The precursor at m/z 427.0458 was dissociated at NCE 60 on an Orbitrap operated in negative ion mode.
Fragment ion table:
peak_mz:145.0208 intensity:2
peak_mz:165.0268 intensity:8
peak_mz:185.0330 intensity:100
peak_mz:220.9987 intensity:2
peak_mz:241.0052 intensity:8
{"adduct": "[M-H]-", "formula": "C18H10F6N4S", "smiles": "FC(F)(F)c1ccc(Nc2nc(-c3c(C(F)(F)F)nc4ccccn34)cs2)cc1", "name": "Antitumor Compound 1"}
